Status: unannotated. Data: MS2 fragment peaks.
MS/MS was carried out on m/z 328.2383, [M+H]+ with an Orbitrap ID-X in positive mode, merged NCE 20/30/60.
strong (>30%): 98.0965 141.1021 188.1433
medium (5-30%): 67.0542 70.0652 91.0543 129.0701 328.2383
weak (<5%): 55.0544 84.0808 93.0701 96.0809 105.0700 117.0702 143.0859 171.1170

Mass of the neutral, [M+H]+ basis: 328.2383 - 1.0073 = 327.2310 Da
Against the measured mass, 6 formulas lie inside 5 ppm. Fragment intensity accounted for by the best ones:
C20H29N3O -0.1 ppm, 100%
C10H27F2N9O +1.1 ppm, 45%
C17H30FN3O2 -3.6 ppm, 78%
C13H26FN9 +4.6 ppm, 55%
The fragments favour C20H29N3O (-0.1 ppm; RDBE 8).
Explained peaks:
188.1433 C13H18N+, loss of C7H12N2O
141.1021 C7H13N2O+, loss of C13H17N
129.0701 C10H9+, loss of C10H21N3O
98.0965 C6H12N+, loss of C14H18N2O
91.0543 C7H7+, loss of C13H23N3O; benzyl/tropylium
70.0652 C4H8N+, loss of C16H22N2O; pyrrolinium (proline/pyrrolidine immonium)
67.0542 C5H7+, loss of C15H23N3O
Possible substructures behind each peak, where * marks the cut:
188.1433 *N1C2CCC1CC(c1ccccc1)C2
141.1021 *C(=O)NC1CCCN(C)C1
98.0965 *C1CCCN(C)C1
91.0543 *C(*)c1ccccc1
The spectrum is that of (1R,3R,5S)-N-(1-methylpiperidin-3-yl)-3-phenyl-8-azabicyclo[3.2.1]octane-8-carboxamide, C20H29N3O, SMILES CN1CCCC(NC(=O)N2C3CCC2CC(c2ccccc2)C3)C1.
